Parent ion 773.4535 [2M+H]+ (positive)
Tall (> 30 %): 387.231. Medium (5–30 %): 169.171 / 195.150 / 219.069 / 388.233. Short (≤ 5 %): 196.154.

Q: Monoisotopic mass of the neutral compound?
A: 386.2230
Q: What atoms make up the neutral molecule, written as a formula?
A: C20H27FN6O
Q: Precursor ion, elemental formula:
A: C40H55F2N12O2+
Q: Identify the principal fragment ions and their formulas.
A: 387.231 C20H28FN6O+; 169.171 C10H21N2+
Q: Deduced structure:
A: CN1CCC(C2CCN(C(=O)NCc3nc(-c4ccc(F)cc4)n[nH]3)C2)CC1
Q: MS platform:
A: Bruker timsTOF Pro 2
Q: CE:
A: 20/40/60 eV combined
Q: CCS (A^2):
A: 262.4
